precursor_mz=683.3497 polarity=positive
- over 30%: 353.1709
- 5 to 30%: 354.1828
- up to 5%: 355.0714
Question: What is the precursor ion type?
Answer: [2M+Na]+
Question: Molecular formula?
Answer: C16H22N6O2
Question: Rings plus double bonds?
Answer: 9
Question: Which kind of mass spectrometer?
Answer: Bruker timsTOF Pro 2
Question: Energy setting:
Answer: 40 eV
Question: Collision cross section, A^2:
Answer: 251.8
